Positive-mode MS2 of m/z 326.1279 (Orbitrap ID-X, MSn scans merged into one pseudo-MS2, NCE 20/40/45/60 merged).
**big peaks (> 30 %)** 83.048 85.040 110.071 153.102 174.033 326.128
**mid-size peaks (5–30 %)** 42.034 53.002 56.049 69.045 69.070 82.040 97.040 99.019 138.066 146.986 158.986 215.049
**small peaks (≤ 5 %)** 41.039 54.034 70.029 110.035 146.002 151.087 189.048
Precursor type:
[M+H]+
So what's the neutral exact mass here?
325.1209
Formula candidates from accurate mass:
C12H21ClFN3O4 (+0.5 ppm), C13H19N5O3S (-0.7 ppm), C10H17F2N5O5 (+2.6 ppm), C8H19F4N5O2S (+3.3 ppm); 21 CHNOPSFCl formulas within 5 ppm
Provide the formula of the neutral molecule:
C13H19N5O3S
For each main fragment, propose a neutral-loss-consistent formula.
174.033 C5H8N3O2S+, 153.102 C8H13N2O+, 83.048 C3H5N3+
Which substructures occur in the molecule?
sulfonamide; pyrazole
What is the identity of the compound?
N-(1-ethyl-1H-pyrazol-5-yl)-6,6-dimethyl-5H,6H,7H-pyrazolo[3,2-b][1,3]oxazine-3-sulfonamide
Compound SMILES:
CCn1nccc1NS(=O)(=O)c1cnn2c1OCC(C)(C)C2
